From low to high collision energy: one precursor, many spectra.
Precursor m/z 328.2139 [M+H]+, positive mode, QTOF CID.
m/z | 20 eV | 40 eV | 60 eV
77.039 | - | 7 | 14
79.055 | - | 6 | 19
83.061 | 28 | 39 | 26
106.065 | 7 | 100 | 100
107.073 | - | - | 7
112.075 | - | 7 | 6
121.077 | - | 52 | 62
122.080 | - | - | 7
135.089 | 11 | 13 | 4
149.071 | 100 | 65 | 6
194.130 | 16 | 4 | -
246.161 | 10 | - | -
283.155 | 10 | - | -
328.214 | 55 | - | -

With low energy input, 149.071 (C8H9N2O+) is the prominent product ion; with high energy input, 106.065 (C7H8N+) is.
So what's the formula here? C18H25N5O. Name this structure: (4S,5R)-1-ethyl-5-(1-methyl-1H-imidazol-2-yl)-4-({[(2-methylpyridin-3-yl)methyl]amino}methyl)pyrrolidin-2-one. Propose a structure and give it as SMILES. CCN1C(=O)CC(CNCc2cccnc2C)C1c1nccn1C.
